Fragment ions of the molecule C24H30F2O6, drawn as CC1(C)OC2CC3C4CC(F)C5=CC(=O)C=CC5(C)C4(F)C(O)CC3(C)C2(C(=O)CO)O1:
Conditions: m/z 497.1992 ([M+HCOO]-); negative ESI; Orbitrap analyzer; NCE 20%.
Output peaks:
Big peaks, >30%: 44.998,355.134,373.144,393.151,431.187,497.198
Mid-size peaks, 5-30%: 375.140
